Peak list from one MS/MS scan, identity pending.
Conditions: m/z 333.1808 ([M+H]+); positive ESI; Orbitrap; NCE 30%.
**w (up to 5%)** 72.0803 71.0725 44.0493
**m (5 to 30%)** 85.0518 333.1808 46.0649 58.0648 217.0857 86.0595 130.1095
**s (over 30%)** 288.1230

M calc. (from [M+H]+): 333.1808 - 1.0073 = 332.1735 Da
Formula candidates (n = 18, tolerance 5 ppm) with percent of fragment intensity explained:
C18H24N2O4 -0.3 ppm, 76%
C16H26F2N2OS +0.4 ppm, 76%
C9H26FN6O4P -0.6 ppm, 76%
C10H26ClFN6O3 -1.1 ppm, 76%
Parsimony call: C18H24N2O4 (-0.3 ppm, RDBE 8) beats C16H26F2N2OS, which covers the fragments equally but needs more heteroatom kinds.
Peak-by-peak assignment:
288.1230 C16H18NO4+, loss of dimethylamine or ethylamine (C2H7N)
217.0857 C13H13O3+, loss of C5H12N2O
85.0518 C4H7NO+, loss of C14H18NO3
58.0648 C3H8N+, loss of C15H17NO4; dimethyliminium
46.0649 C2H8N+, loss of C16H17NO4
Rough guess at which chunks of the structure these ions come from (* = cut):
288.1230 *CCNC(=O)COc1ccc2c(C)c(C)c(=O)oc2c1C
217.0857 *COc1ccc2c(C)c(C)c(=O)oc2c1C
85.0518 *CCNC(=O)C*
58.0648 *CN(C)C
Result: N-[2-(dimethylamino)ethyl]-2-[(3,4,8-trimethyl-2-oxo-2H-chromen-7-yl)oxy]acetamide | C18H24N2O4 | Cc1c(C)c2ccc(OCC(=O)NCCN(C)C)c(C)c2oc1=O
